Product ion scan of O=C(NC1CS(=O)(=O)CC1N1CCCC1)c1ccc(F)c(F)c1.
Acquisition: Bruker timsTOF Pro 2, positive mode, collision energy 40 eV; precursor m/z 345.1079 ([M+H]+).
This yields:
mz	rel. int.	annotation
72.0811	11	C4H10N+
98.0969	3	C6H12N+
113.0200	7	C6H3F2+
124.1127	7	C8H14N+
135.0112	4
140.0313	36	C7H4F2N+
141.0150	100	C7H3F2O+
166.0461	3	C9H6F2N+
210.0728	3	C11H10F2NO+
274.0346	60	C11H10F2NO3S+
276.0313	5
Collision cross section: 178.2
